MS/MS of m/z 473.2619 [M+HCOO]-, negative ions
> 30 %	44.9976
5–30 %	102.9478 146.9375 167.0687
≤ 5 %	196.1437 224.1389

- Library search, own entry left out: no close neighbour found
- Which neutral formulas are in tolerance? C19H42FN2O3PS (-0.2 ppm), C20H36N4O6 (+0.5 ppm), C16H35F3N8S (-4.8 ppm); 34 CHNOPSFCl formulas within 5 ppm
- Proposed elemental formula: C20H36N4O6
- Deduce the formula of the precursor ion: C21H37N4O8-
- SMILES: CCC(C)C(NC(=O)N1CCN(C(=O)NC(C(=O)OC)C(C)CC)CC1)C(=O)OC
- Which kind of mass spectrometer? Orbitrap ID-X
- Energy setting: NCE 60
